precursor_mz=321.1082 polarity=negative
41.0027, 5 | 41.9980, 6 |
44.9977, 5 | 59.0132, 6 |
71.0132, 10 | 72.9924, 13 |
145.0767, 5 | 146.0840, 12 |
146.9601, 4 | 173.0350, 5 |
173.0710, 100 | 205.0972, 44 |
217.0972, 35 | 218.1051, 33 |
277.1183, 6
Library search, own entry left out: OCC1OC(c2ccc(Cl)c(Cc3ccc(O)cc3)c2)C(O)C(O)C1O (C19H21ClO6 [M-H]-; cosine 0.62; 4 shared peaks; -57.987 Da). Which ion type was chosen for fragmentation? [M-H]-. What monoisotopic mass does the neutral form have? 322.1165. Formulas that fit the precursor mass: C16H16F6 (-0.4 ppm), C16H19FN2O2S (+1.1 ppm), C15H18N2O6 (-3.1 ppm), C11H20ClFN6S (+3.7 ppm), C10H22Cl2F2N4O (+5.0 ppm); 29 CHNOPSFCl formulas within 5 ppm. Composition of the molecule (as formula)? C15H18N2O6. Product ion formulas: 217.0972 C12H13N2O2-, 205.0972 C11H13N2O2-, 173.0710 C10H9N2O-, 146.0840 C9H10N2-, 72.9924 C2HO3-. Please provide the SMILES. COC(=O)N1CCCc2cc(NC(=O)COCC(=O)O)ccc21. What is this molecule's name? (2-{[1-(methoxycarbonyl)-1,2,3,4-tetrahydroquinolin-6-yl]amino}-2-oxoethoxy)acetic acid. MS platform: Orbitrap ID-X. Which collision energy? NCE 60%.
